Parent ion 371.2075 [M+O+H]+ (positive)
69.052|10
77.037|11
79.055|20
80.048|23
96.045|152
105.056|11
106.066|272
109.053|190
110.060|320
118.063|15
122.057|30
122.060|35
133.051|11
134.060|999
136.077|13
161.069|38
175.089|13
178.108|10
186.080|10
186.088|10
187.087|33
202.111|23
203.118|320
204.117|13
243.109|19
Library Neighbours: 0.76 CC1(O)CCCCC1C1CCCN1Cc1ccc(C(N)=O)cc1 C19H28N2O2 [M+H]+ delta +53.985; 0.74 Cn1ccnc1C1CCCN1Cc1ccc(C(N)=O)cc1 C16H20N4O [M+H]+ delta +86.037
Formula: C20H26N4O2
Fragments: 203.118 C12H15N2O+, 187.087 C11H11N2O+, 134.060 C8H8NO+, 122.060 C7H8NO+, 110.060 C6H8NO+, 106.066 C7H8N+, 96.045 C5H6NO+
Rdbe: 10
Smiles: CN(C)Cc1cc(OC2CCN(C(=O)c3cc[nH]c3C3CC3)C2)ccn1
Instrument: Bruker timsTOF Pro 2
Collision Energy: 40 eV
Ccs: 182.7
